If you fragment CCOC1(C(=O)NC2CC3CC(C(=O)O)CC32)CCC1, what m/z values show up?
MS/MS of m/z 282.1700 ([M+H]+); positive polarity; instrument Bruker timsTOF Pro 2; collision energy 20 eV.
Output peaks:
	71.0495, 14 <C4H7O+>
	83.0499, 4 <C5H7O+>
	91.0541, 2 <C7H7+>
	93.0701, 39 <C7H9+>
	98.0603, 100 <C5H8NO+>
	99.0444, 5 <C5H7O2+>
	99.0807, 56 <C6H11O+>
	111.0803, 5 <C7H11O+>
	121.0650, 11 <C8H9O+>
	127.0755, 5 <C7H11O2+>
	139.0756, 10 <C8H11O2+>
	144.1022, 9 <C7H14NO2+>
	190.1225, 8 <C12H16NO+>
	218.1185, 3 <C13H16NO2+>
	236.1286, 64 <C13H18NO3+>
	236.1649, 12 <C14H22NO2+>
	264.1599, 19 <C15H22NO3+>
	282.1709, 26 <C15H24NO4+>
